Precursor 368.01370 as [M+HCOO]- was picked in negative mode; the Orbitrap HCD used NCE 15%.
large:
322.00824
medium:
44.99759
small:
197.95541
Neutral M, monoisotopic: 323.0157. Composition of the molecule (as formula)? C14H14BrNO3. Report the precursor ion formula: C15H15BrNO5-. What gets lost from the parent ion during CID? CH2O2 (formic acid from the adduct) to 322.00824. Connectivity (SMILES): O=C(NCCC(O)c1ccoc1)c1cccc(Br)c1.
